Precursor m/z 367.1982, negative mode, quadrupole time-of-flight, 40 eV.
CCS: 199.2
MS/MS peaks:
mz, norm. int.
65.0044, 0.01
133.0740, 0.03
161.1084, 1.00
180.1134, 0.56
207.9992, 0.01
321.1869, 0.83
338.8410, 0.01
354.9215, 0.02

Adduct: [M+HCOO]-
Neutral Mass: 322.2005
Formula: C16H26N4O3
Smiles: CCn1nccc1C1OCCCC1CNC(=O)NC1CCOC1
